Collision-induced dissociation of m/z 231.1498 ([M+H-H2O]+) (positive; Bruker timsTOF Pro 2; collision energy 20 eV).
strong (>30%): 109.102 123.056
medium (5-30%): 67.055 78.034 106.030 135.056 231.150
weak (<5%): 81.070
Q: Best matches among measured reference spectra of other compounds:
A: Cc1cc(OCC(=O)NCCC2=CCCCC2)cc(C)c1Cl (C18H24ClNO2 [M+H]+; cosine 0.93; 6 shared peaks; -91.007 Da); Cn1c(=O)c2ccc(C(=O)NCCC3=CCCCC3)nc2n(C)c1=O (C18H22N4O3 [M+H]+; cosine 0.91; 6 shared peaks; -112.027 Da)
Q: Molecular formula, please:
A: C14H20N2O2
Q: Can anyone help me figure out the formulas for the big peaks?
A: 135.056 C7H7N2O+, 123.056 C6H7N2O+, 109.102 C8H13+, 106.030 C6H4NO+, 67.055 C5H7+
Q: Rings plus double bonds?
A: 6
Q: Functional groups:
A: amide, alcohol, pyridine
Q: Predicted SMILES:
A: C1CCCC(O)(CNC(=O)c2ccccn2)CC1
Q: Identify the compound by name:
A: N-[(1-hydroxycycloheptyl)methyl]pyridine-2-carboxamide
